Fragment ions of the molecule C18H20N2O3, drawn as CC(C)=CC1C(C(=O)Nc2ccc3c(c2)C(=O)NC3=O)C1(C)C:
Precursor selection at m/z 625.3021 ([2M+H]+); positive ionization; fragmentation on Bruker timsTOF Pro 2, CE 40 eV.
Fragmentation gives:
#|peak_mz|Rel. Int.|annotation
1|69.0702|19|C5H9+
2|123.0704|12|
3|246.0935|19|
4|313.1555|100|C18H21N2O3+
Collision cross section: 246.1
